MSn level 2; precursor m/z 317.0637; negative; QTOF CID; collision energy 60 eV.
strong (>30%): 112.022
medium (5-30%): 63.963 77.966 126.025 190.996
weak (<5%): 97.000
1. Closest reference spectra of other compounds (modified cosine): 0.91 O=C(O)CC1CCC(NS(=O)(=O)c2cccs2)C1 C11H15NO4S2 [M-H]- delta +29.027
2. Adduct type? [M-H]-
3. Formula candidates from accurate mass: C12H18N2O4S2 (+0.6 ppm), C13H14N6S2 (-3.6 ppm), C12H18F4OS2 (-8.0 ppm); 81 CHNOPSFCl formulas within 10 ppm
4. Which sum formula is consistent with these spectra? C12H18N2O4S2
5. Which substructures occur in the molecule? carboxylic acid, sulfonamide, piperidine, thiazole
6. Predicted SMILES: CCc1ncc(S(=O)(=O)N2CC(C(=O)O)CCC2C)s1
